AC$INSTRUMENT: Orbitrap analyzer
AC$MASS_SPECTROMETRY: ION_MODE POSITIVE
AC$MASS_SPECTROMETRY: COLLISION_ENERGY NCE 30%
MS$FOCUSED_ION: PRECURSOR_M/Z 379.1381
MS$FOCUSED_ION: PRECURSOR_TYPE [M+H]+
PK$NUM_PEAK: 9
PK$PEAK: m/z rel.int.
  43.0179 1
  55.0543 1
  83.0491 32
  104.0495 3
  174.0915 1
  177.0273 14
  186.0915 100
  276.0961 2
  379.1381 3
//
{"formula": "C18H17F3N4O2", "groups": "amide, benzene ring, pyrazole, trifluoromethyl", "smiles": "c1ccc(-c2nc(CCNC(=O)c3cn(C)nc3C(F)(F)F)c(C)o2)cc1"}
